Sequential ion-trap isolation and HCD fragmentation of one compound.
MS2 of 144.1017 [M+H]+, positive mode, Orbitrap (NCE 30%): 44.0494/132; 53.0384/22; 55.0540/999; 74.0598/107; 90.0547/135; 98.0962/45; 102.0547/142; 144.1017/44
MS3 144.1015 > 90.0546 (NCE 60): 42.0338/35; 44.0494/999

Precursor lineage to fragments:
C7H14NO2+ -(C4H6)-> C3H8NO2+
Q: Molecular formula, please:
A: C7H13NO2
Q: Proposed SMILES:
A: CN(CC(=O)O)C1CCC1
